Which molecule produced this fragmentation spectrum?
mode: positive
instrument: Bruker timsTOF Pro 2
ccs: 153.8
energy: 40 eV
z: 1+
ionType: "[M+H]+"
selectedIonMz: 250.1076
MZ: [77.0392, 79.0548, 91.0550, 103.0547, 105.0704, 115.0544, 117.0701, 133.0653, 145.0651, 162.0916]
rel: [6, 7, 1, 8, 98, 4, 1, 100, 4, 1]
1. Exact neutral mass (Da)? 249.1001
2. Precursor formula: C13H16NO4+
3. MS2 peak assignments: 145.0651 C10H9O+, 133.0653 C9H9O+, 115.0544 C9H7+, 105.0704 C8H9+, 103.0547 C8H7+, 79.0548 C6H7+, 77.0392 C6H5+
4. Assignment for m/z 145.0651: C10H9O+
5. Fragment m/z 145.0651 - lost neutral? C3H7NO3
6. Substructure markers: 77.0392 = phenyl
7. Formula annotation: C13H15NO4
8. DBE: 7
9. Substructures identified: carboxylic acid, amide, benzene ring
10. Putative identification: 3-[(3,4-dihydro-2H-1-benzopyran-4-yl)formamido]propanoic acid
11. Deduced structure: O=C(O)CCNC(=O)C1CCOc2ccccc21
